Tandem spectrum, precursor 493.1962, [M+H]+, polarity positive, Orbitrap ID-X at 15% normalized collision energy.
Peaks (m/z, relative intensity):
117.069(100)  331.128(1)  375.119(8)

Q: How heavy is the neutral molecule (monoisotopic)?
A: 492.1897
Q: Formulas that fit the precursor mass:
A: C14H31Cl2FN10O4 (-0.3 ppm), C27H28N2O7 (-1.5 ppm), C20H25F5N6O3 (-3.9 ppm), C14H34FN8O4PS2 (+4.7 ppm); 166 CHNOPSFCl formulas within 5 ppm
Q: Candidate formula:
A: C27H28N2O7
Q: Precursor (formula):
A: C27H29N2O7+
Q: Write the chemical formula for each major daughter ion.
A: 375.119 C18H19N2O7+; 117.069 C9H9+
Q: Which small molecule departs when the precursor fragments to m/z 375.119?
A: C9H10
Q: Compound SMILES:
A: c1cccc(C=CCOC(=O)C2=C(C)NC(C)=C(C(=O)OCCOC)C2c2cccc([N+](=O)[O-])c2)c1
Q: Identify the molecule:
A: cilnidipine
